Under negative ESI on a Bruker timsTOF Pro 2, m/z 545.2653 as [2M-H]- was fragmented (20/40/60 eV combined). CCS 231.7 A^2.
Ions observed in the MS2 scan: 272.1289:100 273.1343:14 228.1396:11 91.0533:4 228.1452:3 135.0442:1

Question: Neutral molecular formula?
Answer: C16H19NO3
Question: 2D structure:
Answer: O=C(O)c1ccc(CCNC(=O)C2CC=CCC2)cc1
Question: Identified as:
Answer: 4-{2-[(cyclohex-3-en-1-yl)formamido]ethyl}benzoic acid
